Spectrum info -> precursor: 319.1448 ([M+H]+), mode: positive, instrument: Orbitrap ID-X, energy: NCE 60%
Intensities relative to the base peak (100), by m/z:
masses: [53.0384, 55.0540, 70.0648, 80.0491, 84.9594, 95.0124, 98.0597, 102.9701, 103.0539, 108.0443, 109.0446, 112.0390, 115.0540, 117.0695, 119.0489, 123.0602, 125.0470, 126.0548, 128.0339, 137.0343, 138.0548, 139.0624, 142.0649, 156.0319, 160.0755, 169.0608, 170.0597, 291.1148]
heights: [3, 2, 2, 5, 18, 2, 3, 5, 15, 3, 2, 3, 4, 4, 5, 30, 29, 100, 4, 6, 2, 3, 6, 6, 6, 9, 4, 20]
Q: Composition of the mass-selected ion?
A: C17H20FN2O3+
Q: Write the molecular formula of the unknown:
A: C17H19FN2O3
Q: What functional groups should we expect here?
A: amide, benzene ring, pyridine, aryl fluoride
Q: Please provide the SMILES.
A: CCOc1cn(C)c(C(=O)NCCc2ccc(F)cc2)cc1=O
